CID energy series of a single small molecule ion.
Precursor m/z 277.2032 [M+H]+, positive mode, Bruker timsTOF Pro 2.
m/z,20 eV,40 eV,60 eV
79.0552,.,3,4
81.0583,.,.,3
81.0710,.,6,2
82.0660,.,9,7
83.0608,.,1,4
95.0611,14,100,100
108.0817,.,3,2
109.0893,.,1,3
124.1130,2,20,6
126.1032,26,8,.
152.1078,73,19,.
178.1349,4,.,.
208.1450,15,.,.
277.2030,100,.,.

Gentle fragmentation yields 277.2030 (C15H25N4O+) as the main ion, while stronger fragmentation makes 95.0611 (C5H7N2+) the main ion.
Question: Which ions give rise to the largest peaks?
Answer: 208.1450 C11H18N3O+; 152.1078 C9H14NO+; 126.1032 C6H12N3+; 124.1130 C8H14N+; 95.0611 C5H7N2+
Question: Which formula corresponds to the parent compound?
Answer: C15H24N4O
Question: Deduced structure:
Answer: CN(Cc1nccn1C)C(=O)C1CCCNC1C1CC1
